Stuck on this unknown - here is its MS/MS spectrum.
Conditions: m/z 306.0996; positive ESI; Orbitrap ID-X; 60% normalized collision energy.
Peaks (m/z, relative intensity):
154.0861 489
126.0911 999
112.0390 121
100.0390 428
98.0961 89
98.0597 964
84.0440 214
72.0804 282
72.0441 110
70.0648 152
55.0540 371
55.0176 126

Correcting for [M+H]+, the parent compound comes out at 306.0996 - 1.0073 = 305.0923 Da.
Mass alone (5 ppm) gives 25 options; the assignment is C15H16ClN3O2, error -2.6 ppm, RDBE 9.
Can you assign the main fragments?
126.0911 C7H12NO+, loss of C8H5ClN2O
98.0597 C5H8NO+, loss of C10H9ClN2O
84.0440 C4H6NO+, loss of C11H11ClN2O
72.0804 C4H10N+, loss of C11H7ClN2O2
55.0540 C4H7+, loss of C11H10ClN3O2
Q: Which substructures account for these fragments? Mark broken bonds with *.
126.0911 *CCC(=O)N1CCCC1
98.0597 *C(=O)N1CCCC1
72.0804 *N1CCCC1
55.0540 *CCCC*
Compound: O=C(CCc1nc(-c2ccc(Cl)cc2)no1)N1CCCC1; Formula: C15H16ClN3O2
